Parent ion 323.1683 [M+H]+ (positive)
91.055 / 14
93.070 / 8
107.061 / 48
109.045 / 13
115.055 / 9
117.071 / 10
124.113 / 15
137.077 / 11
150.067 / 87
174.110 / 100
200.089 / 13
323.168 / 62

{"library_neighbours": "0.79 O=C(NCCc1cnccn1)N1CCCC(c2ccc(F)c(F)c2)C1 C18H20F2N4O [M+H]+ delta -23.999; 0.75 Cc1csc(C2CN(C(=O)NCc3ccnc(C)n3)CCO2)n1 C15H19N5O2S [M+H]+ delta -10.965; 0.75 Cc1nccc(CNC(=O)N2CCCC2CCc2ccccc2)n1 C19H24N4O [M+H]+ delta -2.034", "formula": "C16H20F2N4O", "precursor_ion": "C16H21F2N4O+", "fragments": "200.089 C10H12F2NO+; 174.110 C9H14F2N+; 150.067 C7H8N3O+; 124.113 C8H14N+; 109.045 C7H6F+", "groups": "urea, piperidine, pyrrolidine", "smiles": "O=C(NCCc1cnccn1)N1C2CCC1CC1(C2)CC1(F)F", "name": "3',3'-difluoro-N-[2-(pyrazin-2-yl)ethyl]-8-azaspiro[bicyclo[3.2.1]octane-3,1'-cyclopropane]-8-carboxamide", "instrument": "Bruker timsTOF Pro 2", "collision_energy": "20/40/60 eV combined", "ccs": "169.7"}
